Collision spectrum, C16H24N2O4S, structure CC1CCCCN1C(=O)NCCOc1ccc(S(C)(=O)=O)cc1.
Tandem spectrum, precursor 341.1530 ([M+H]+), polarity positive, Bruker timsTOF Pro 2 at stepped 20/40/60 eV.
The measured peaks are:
# ProductMz;height;ion
126.0924;100;C7H12NO+
100.1130;60;C6H14N+
341.1537;42;C16H25N2O4S+
98.0971;17;C6H12N+
83.0860;13;C6H11+
169.1342;11;C9H17N2O+
70.0657;2;C4H8N+
81.0703;2;C6H9+
Collision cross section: 189.2
